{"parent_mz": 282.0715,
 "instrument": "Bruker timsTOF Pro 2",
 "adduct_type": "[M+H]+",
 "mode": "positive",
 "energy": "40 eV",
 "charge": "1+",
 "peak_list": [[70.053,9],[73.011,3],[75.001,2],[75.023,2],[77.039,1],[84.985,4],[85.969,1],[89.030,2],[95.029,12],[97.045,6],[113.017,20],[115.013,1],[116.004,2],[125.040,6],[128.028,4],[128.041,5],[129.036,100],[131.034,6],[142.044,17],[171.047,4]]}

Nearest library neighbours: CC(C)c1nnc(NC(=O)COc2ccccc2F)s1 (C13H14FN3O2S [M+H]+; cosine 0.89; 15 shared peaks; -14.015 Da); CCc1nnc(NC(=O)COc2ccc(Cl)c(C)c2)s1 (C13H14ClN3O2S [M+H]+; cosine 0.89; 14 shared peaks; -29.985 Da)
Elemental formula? C12H12FN3O2S
What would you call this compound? N-(5-ethyl-1,3,4-thiadiazol-2-yl)-2-(4-fluorophenoxy)acetamide
Inferred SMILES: CCc1nnc(NC(=O)COc2ccc(F)cc2)s1
